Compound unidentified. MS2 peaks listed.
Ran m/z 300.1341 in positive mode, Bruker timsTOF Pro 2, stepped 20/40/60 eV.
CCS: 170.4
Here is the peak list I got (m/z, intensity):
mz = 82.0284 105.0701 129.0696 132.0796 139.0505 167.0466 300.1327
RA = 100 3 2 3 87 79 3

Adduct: [M+H]+
Neutral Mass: 299.1270
Formula: C16H17N3O3
Groups: amide; benzene ring; pyrimidine
Smiles: CC1Cc2ccccc2N1C(=O)Cn1ccc(=O)n(C)c1=O
